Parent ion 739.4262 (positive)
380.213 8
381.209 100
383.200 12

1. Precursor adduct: [2M+Na]+
2. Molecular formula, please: C20H27FN4O
3. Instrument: Bruker timsTOF Pro 2
4. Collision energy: 40 eV
5. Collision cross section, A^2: 266.9
